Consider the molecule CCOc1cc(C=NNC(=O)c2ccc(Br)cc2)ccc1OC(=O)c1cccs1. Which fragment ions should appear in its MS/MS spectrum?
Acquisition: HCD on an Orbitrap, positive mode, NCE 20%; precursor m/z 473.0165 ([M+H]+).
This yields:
below 5% at m/z 199.970 [C7H7BrNO+].
5-30% at m/z 274.054 [C14H12NO3S+]	164.071 [C9H10NO2+].
above 30% of base peak at m/z 473.017 [C21H18BrN2O4S+]	110.990 [C5H3OS+]	182.944 [C7H4BrO+].
